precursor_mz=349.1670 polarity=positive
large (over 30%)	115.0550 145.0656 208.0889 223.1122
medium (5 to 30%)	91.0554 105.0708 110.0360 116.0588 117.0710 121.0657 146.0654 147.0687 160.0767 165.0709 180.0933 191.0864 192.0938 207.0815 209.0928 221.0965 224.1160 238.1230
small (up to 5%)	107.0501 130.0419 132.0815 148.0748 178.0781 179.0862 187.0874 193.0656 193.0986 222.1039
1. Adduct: [M+H]+
2. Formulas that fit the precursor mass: C9H25FN6O5S (+1.7 ppm), C20H20N4O2 (+3.2 ppm), C11H23F3N4O5 (-6.7 ppm), C14H25FN4O3S (-9.8 ppm); 59 CHNOPSFCl formulas within 10 ppm
3. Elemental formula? C20H20N4O2
4. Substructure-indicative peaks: 121.0657 = methoxybenzyl, 91.0554 = benzyl/tropylium
5. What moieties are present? amide; methoxy; benzene ring
6. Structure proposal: COc1ccc2c(c1)CN(C(=O)c1n[nH]nc1C)C(c1ccccc1)C2
7. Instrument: Bruker timsTOF Pro 2
8. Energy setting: 40 eV
9. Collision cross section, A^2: 183.4
